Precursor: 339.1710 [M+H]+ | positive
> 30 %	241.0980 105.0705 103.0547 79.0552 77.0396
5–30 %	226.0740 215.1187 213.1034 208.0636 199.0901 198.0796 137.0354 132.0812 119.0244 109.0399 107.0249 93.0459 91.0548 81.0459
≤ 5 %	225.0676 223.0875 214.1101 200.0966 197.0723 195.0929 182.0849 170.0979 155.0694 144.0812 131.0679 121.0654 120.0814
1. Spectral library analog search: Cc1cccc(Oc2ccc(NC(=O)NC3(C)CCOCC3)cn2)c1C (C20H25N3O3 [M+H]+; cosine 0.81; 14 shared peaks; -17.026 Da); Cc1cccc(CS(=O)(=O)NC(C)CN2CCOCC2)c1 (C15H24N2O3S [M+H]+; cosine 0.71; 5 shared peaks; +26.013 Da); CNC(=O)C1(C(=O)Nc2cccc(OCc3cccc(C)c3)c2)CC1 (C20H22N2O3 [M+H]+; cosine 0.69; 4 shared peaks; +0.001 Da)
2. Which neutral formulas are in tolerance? C13H22N8OS (0.0 ppm), C17H23FN2O4 (-1.4 ppm), C20H22N2O3 (+2.0 ppm), C15H31ClN2S2 (+5.9 ppm), C13H27N2O6P (+9.0 ppm); 46 CHNOPSFCl formulas within 10 ppm
3. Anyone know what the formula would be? C20H22N2O3
4. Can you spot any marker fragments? 77.0396 = phenyl
5. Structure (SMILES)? Cc1cccc(Oc2ccc(NC(=O)C3CC4CCC3O4)cn2)c1C
6. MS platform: Bruker timsTOF Pro 2
7. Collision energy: 60 eV
8. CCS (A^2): 189.1
